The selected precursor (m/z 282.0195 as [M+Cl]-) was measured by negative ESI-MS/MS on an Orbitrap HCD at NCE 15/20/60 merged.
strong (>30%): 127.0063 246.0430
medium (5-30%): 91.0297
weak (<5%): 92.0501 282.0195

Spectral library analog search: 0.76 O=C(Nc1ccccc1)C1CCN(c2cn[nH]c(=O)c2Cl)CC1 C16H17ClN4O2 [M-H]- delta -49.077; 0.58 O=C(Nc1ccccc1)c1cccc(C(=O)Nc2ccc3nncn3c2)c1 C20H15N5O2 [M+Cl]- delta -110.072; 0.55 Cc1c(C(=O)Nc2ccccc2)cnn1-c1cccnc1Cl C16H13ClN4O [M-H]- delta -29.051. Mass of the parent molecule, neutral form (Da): 247.0512. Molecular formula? C12H10ClN3O. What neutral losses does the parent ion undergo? ClH (hydrogen chloride) to 246.0430. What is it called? Forchlorfenuron. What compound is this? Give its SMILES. O=C(Nc1ccccc1)Nc1ccnc(Cl)c1.
